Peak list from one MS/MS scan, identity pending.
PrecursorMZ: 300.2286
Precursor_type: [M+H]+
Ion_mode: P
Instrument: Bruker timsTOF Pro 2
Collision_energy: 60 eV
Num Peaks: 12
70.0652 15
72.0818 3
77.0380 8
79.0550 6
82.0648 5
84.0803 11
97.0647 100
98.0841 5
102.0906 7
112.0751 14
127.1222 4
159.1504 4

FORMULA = C15H29N3O3
SMILES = C1COC(C)(C(=O)N2CCN(CCOC)C(C)C2)CC1N
NAME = 2-[4-(2-methoxyethyl)-3-methylpiperazine-1-carbonyl]-2-methyloxan-4-amine
